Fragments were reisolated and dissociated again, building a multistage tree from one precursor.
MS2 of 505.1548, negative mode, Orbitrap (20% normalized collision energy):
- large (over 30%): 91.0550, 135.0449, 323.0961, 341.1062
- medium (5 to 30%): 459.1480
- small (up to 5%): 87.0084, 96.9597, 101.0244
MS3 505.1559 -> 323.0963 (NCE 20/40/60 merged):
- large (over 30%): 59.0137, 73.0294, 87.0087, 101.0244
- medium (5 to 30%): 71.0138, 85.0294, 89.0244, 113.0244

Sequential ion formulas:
C21H29O14- -(C9H10O4)-> C12H19O10-
{"adduct": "[M+HCOO]-", "formula": "C20H28O12", "smiles": "O=C(Cc1ccccc1)OCC1OC(OC2OC(CO)C(O)C(O)C2O)C(O)C(O)C1O"}
